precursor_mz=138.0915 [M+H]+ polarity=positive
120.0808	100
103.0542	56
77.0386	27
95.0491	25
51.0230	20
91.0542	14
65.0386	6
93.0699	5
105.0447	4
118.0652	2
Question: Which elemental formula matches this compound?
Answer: C8H11NO
Question: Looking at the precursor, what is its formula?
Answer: C8H12NO+
Question: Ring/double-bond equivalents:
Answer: 4
Question: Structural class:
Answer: Organonitrogen compounds / Amines
Question: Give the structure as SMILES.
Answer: NCC(O)c1ccccc1
Question: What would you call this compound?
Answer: 2-Amino-1-phenylethanol
Question: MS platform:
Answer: Orbitrap ID-X, MSn scans merged into one pseudo-MS2
Question: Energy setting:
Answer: stepped or merged NCE 15/20/40/60
